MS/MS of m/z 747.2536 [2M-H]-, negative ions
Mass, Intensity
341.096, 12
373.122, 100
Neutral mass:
374.1300
Molecular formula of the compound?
C19H22N2O4S
Proposed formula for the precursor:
C38H43N4O8S2-
Which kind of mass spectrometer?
Bruker timsTOF Pro 2
CE:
40 eV
CCS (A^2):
253.0
